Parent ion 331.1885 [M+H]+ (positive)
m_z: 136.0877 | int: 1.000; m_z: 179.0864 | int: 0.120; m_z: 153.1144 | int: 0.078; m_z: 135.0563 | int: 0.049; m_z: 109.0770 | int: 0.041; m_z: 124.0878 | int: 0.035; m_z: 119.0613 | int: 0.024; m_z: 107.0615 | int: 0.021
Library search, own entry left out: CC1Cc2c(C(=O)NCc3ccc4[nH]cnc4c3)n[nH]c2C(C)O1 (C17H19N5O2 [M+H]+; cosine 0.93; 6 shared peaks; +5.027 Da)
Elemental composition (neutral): C16H22N6O2
Top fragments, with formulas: 153.1144 C7H13N4+, 136.0877 C7H10N3+, 135.0563 C7H7N2O+
Note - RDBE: 9
Deduced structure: c1nc(N(C)C)ncc1CNC(=O)c1n[nH]c2c1CC(C)OC2C
Instrument: Bruker timsTOF Pro 2
Which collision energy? 40 eV
CCS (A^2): 189.6
